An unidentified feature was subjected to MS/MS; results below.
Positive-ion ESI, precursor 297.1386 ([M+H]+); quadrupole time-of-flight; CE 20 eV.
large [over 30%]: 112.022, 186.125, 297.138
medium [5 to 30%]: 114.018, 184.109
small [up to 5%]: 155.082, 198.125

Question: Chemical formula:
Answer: C13H20N4O2S
Question: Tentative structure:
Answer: Cc1ncc(CN(C)CCN2C(=O)NC(C)(C)C2=O)s1
